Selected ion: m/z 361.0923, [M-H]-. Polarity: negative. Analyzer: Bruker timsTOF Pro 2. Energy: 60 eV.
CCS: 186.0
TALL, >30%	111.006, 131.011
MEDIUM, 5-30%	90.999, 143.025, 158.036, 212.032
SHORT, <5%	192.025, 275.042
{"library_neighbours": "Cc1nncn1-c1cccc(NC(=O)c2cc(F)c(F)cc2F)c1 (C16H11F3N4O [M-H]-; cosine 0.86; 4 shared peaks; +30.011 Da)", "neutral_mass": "362.0991", "candidate_formulas": "C17H13F3N4O2 (+1.4 ppm), C15H18N6OS2 (+3.4 ppm), C11H15F5N4O4 (-4.9 ppm), C19H20ClFN2S (-6.6 ppm), C19H16F2O5 (+8.3 ppm); 121 CHNOPSFCl formulas within 10 ppm", "formula": "C17H13F3N4O2", "fragments": "212.032 C13H4F2N-; 158.036 C8H4N3O-; 143.025 C8H3N2O-; 131.011 C6H2F3-; 111.006 C6HF2-; 90.999 C6F-", "smiles": "CN(C)c1nnc(-c2ccc(NC(=O)c3cc(F)c(F)c(F)c3)cc2)o1"}
